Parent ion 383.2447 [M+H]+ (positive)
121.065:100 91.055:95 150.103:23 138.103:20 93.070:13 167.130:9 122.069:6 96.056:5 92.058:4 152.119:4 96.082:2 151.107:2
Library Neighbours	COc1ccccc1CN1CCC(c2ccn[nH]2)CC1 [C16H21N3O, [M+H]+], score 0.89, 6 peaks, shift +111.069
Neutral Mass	382.2369
Formula	C22H30N4O2
Fragments	150.103 C8H12N3+, 138.103 C7H12N3+, 121.065 C8H9O+, 93.070 C7H9+, 91.055 C7H7+
Smiles	C1CCCCC1(C(=O)NCc1nnc2n1CCCCC2)c1ccccc1OC
Instrument	Bruker timsTOF Pro 2
Collision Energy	60 eV
Ccs	193.6
